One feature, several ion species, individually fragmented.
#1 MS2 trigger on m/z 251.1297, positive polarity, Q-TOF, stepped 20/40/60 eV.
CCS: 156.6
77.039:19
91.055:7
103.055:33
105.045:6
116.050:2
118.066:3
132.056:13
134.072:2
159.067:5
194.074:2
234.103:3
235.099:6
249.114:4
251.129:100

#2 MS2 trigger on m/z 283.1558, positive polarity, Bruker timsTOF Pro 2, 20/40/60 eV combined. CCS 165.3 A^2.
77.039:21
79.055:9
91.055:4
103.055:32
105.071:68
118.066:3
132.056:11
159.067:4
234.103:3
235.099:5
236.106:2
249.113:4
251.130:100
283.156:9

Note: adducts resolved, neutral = 282.1486 from 251.1297 as [M+H-CH3OH]+; 282.1485 from 283.1558 as [M+H]+.
Formula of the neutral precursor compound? C16H18N4O. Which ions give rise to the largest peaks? from the [M+H-CH3OH]+ precursor, 235.099 C14H11N4+, 132.056 C7H6N3+, 103.055 C8H7+, 91.055 C7H7+, 77.039 C6H5+. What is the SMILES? COCc1ccccc1CNc1nnc(C)c(C)c1C#N. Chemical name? 3-({[2-(methoxymethyl)phenyl]methyl}amino)-5,6-dimethylpyridazine-4-carbonitrile.
